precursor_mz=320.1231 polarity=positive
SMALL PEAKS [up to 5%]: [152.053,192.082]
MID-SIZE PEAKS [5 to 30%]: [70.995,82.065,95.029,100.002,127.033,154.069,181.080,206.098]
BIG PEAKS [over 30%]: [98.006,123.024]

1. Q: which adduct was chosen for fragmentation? [M+H]+
2. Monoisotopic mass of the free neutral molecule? 319.1155
3. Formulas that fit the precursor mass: C16H18FN3OS (+1.1 ppm), C18H19ClFNO (+6.0 ppm), C16H13N7O (-7.3 ppm); 48 CHNOPSFCl formulas within 10 ppm
4. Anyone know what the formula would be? C16H18FN3OS
5. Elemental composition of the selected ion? C16H19FN3OS+
6. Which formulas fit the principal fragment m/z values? 206.098 C12H13FNO+; 192.082 C11H11FNO+; 152.053 C8H10NS+; 127.033 C5H7N2S+; 123.024 C7H4FO+; 98.006 C4H4NS+; 95.029 C6H4F+; 82.065 C5H8N+
7. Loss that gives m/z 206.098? C4H6N2S
8. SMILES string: C(c1cscn1)N1CCC(NC(=O)c2ccc(F)cc2)CC1
9. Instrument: Bruker timsTOF Pro 2
10. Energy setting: 40 eV
11. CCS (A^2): 173.4
